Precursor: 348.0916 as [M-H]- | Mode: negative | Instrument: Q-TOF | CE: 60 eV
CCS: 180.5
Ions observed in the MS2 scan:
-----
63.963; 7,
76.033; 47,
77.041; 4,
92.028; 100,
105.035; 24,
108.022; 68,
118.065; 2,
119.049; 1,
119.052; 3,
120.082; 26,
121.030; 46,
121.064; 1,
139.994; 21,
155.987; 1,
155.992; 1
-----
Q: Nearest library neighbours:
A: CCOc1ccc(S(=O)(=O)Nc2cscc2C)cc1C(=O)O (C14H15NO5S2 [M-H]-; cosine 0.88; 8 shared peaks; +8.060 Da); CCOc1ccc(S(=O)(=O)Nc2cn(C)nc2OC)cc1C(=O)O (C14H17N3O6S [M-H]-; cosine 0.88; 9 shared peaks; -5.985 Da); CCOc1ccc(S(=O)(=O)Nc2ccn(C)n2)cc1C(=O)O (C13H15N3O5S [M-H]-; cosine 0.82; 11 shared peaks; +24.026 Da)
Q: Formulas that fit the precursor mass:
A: C16H17FN3O3P (-0.8 ppm), C17H19NO5S (+1.4 ppm), C12H14F3N5O4 (-2.6 ppm); 86 CHNOPSFCl formulas within 10 ppm
Q: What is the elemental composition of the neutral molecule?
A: C17H19NO5S
Q: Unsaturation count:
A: 9
Q: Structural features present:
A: carboxylic acid; aniline nitrogen; sulfonamide; benzene ring
Q: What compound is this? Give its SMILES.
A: CCOc1ccc(S(=O)(=O)N(C)c2ccc(C)cc2)cc1C(=O)O
